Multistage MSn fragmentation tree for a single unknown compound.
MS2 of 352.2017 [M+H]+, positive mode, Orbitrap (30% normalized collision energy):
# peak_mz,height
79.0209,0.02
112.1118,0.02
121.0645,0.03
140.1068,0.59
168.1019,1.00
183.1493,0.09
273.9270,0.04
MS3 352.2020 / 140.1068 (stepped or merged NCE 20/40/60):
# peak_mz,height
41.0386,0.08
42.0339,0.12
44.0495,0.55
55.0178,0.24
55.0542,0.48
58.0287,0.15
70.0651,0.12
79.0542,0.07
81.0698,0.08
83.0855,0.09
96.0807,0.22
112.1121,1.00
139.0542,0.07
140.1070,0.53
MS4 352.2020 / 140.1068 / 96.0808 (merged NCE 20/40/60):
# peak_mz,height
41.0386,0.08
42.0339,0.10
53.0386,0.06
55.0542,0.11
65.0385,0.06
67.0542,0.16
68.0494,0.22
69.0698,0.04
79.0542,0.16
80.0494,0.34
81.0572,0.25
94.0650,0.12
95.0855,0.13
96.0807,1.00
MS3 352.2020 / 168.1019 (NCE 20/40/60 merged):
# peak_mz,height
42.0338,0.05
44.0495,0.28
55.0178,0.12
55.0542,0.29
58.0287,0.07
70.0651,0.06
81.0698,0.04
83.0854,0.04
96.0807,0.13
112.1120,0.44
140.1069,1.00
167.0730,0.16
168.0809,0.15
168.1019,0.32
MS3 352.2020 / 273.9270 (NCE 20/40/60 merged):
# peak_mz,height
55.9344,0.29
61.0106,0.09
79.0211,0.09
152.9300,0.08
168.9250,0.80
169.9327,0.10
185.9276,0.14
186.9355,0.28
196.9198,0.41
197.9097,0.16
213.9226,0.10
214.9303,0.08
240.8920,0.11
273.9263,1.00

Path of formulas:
C21H26N3O2+, minus C13H12N2O gives C8H14NO+, minus C2H4O gives C6H10N+
C21H26N3O2+, minus C12H12N2 gives C9H14NO2+
Q: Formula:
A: C21H25N3O2
Q: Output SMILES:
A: O=C(CN1CCCCCCC1=O)NC(c1ccccc1)c1ccccn1
